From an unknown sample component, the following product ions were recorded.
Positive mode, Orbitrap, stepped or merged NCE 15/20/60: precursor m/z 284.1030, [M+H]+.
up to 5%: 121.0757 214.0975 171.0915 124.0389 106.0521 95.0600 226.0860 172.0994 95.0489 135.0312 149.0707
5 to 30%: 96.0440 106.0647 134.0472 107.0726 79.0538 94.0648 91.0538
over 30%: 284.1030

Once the [M+H]+ adduct is accounted for, M = 284.1030 - 1.0073 = 283.0957 Da.
How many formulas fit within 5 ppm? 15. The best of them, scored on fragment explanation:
C15H13N3O3 +0.1 ppm, 100%
C8H13N9OS -2.3 ppm, 83%
C10H14ClN7O +3.1 ppm, 90%
C9H14N7O2P +3.8 ppm, 97%
C12H14FN3O4 -3.9 ppm, 96%
Fragment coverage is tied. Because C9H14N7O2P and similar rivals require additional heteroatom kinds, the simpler C15H13N3O3 is chosen (+0.1 ppm; RDBE 11).
Fragment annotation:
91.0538 C7H7+, loss of C8H7N3O3
79.0538 C6H7+, loss of C9H7N3O3
Each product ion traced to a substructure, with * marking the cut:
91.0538 *c1ccc(C)cc1
79.0538 *c1ccc(*)cc1
Structure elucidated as Cc1ccc(-n2c(-c3ccc(O)cc3O)n[nH]c2=O)cc1; its formula is C15H13N3O3.
